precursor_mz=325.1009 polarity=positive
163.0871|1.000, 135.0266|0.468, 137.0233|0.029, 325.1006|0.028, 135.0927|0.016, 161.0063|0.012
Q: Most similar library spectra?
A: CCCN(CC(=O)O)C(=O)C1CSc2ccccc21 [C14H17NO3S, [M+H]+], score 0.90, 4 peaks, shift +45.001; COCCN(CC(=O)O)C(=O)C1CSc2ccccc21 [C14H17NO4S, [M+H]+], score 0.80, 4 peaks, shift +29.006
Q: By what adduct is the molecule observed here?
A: [M+H]+
Q: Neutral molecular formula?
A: C18H16N2O2S
Q: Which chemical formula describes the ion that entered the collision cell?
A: C18H17N2O2S+
Q: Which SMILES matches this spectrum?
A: CN1C(=O)CN(C(=O)C2CSc3ccccc32)c2ccccc21
Q: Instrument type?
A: Bruker timsTOF Pro 2
Q: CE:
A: 20 eV
Q: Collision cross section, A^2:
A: 170.1
